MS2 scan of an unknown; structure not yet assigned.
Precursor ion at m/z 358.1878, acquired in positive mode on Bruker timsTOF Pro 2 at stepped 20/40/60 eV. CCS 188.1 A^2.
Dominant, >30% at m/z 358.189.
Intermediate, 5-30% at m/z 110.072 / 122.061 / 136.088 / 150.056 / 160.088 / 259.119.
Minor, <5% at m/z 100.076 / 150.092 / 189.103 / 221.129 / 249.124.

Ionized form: [M+H]+
What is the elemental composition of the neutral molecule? C18H23N5O3
Which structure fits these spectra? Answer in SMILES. C1CCCc2onc(C(=O)N3CC(OC)CC3c3nnc4n3CCC4)c21
